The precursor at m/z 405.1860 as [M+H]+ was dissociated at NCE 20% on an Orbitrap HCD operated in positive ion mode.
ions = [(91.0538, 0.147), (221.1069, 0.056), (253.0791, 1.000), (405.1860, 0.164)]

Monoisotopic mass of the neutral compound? 404.1783
What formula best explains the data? C22H24N6S
Annotate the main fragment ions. 253.0791 C15H13N2S+, 221.1069 C15H13N2+, 91.0538 C7H7+
Which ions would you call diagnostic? 91.0538 = benzyl/tropylium
Give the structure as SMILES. c1ccc(Cn2c(CSc3nnnn3C3CCCCC3)nc3ccccc32)cc1
